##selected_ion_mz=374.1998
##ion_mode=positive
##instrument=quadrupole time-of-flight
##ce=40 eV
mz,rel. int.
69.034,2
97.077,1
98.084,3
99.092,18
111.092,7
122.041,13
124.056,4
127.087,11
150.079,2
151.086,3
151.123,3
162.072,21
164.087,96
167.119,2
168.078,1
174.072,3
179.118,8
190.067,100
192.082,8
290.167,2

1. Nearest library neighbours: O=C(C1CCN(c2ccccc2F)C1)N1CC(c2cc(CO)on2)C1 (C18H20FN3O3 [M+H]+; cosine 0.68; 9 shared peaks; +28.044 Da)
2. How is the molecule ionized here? [M+H]+
3. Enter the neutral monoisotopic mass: 373.1914
4. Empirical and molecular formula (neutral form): C19H24FN5O2
5. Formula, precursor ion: C19H25FN5O2+
6. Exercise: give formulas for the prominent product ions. 192.082 C11H11FNO+, 190.067 C11H9FNO+, 179.118 C10H15N2O+, 164.087 C10H11FN+, 162.072 C10H9FN+, 127.087 C6H11N2O+, 122.041 C7H5FN+, 99.092 C5H11N2+
7. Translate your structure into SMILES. Cc1noc(CN2CCN(C(=O)C3CCN(c4ccccc4F)C3)CC2)n1
